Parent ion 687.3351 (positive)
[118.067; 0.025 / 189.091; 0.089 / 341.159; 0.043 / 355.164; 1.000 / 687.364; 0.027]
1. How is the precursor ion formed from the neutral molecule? [2M+Na]+
2. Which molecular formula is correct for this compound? C18H24N2O4
3. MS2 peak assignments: 355.164 C18H24N2NaO4+
4. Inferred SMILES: CCCC1(C(=O)OCC)CCCN1C(=O)c1ccc(C(N)=O)cc1
5. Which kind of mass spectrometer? Bruker timsTOF Pro 2
6. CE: 20/40/60 eV combined
7. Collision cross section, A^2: 260.6
